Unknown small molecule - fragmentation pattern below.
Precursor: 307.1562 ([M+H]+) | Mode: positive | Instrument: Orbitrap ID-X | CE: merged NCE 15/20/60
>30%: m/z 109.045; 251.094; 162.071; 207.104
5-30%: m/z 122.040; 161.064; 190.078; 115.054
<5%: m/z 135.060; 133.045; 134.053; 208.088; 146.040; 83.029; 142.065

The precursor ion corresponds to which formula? C15H20FN4O2+
Formula: C15H19FN4O2
Elucidated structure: CC(C)(C)OC(=O)NCc1cn(Cc2ccccc2F)nn1
